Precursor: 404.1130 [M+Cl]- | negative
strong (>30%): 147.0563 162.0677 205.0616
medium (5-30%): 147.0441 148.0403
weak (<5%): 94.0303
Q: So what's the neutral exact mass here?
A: 369.1437
Q: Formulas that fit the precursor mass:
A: C10H20F5N5O4 (+0.1 ppm), C14H24FNO9 (+0.2 ppm), C18H19N5O4 (-0.3 ppm), C17H30Cl2FNS (-6.5 ppm), C15H22F3NO6 (+10.0 ppm); 76 CHNOPSFCl formulas within 10 ppm
Q: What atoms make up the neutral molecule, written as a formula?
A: C18H19N5O4
Q: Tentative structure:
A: Cn1nc(-c2ccco2)cc1NC(=O)NCc1cccc(OCC(N)=O)c1
Q: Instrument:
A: Bruker timsTOF Pro 2
Q: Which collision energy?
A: 40 eV
Q: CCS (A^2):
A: 275.0
